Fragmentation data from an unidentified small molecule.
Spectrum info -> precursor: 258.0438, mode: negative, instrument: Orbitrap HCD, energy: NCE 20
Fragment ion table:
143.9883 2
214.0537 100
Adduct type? [M-H]-. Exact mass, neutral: 259.0514. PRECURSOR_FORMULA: C10H12NO5S-. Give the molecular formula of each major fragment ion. 214.0537 C9H12NO3S-. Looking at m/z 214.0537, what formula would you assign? C9H12NO3S-. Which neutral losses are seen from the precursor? CO2 (carbon dioxide) to 214.0537. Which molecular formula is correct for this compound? C10H13NO5S. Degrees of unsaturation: 5. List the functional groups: carboxylic acid, sulfonamide, pyrrolidine, furan. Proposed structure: Cc1oc(C(=O)O)cc1S(=O)(=O)N1CCCC1.
